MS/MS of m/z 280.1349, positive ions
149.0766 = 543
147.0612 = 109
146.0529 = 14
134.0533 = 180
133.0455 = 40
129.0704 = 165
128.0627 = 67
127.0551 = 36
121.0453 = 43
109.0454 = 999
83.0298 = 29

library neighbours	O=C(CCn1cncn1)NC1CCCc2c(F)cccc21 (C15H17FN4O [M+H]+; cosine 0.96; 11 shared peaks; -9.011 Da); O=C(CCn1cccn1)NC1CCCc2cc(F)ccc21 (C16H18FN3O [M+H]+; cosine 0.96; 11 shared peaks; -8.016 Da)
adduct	[M+H]+
formula	C15H18FNO3
groups	amide; alcohol; benzene ring; aryl fluoride
smiles	c1ccc(C2CC(NC(=O)C3(O)CCOC3)C2)c(F)c1
instrument	Bruker timsTOF Pro 2
collision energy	40 eV
ccs	168.8
